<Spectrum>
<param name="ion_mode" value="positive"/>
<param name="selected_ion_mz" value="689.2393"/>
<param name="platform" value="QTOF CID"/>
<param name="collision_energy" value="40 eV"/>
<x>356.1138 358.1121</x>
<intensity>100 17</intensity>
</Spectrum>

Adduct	[2M+Na]+
Formula	C17H20ClN3O2
Rdbe	9
Smiles	CC(C)C1C(=O)NCCN1Cc1ncc(-c2cccc(Cl)c2)o1
